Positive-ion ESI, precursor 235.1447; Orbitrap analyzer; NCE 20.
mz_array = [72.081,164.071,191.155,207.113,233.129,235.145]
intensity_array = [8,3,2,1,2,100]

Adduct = [M+H]+
Candidate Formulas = C6H18N8S (-0.4 ppm), C10H19FN2O3 (-2.3 ppm), C13H18N2O2 (+2.5 ppm), C11H23O3P (-4.5 ppm)
Formula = C13H18N2O2
Groups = carboxylic acid; tertiary amine; aniline nitrogen; benzene ring; piperazine
Name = 4-(4-ETHYLPIPERAZIN-1-YL)BENZOIC ACID
Smiles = CCN1CCN(c2ccc(C(=O)O)cc2)CC1
